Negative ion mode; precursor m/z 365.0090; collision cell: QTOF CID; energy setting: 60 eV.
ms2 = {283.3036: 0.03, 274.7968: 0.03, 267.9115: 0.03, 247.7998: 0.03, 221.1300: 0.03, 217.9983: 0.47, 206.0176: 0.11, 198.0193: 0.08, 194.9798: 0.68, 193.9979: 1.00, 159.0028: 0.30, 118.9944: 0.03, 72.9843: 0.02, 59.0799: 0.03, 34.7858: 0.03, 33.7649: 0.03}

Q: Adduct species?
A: [M-H]-
Q: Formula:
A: C14H11Cl2F3N2O2
Q: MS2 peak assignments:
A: 217.9983 C9H4ClF3N-, 193.9979 C7H4ClF3N-
Q: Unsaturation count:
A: 8
Q: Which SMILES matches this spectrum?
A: Cc1noc(Cl)c1CCC(=O)Nc1ccc(Cl)c(C(F)(F)F)c1
